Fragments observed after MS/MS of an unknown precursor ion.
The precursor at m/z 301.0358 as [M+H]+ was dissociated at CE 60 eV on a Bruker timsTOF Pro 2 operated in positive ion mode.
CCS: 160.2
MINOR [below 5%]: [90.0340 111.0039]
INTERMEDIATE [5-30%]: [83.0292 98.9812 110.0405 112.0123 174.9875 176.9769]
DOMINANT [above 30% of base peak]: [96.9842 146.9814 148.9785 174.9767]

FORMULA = C13H8ClF3N2O
SMILES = O=C(NCc1ncccc1F)c1ccc(F)c(Cl)c1F
NAME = 3-chloro-2,4-difluoro-N-[(3-fluoropyridin-2-yl)methyl]benzamide
